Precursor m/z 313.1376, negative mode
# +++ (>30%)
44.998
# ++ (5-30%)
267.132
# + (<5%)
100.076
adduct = [M+HCOO]-
formula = C11H19F3N2O2
fragments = 267.132 C11H18F3N2O2-
smiles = CCC1(O)CN(C(=O)NC(C(C)C)C(F)(F)F)C1
instrument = Orbitrap ID-X
collision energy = NCE 15%
